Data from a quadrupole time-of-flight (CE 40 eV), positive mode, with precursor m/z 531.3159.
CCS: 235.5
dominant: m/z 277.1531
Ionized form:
[2M+Na]+
Give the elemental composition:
C13H22N2O3
Determine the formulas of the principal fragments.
277.1531 C13H22N2NaO3+
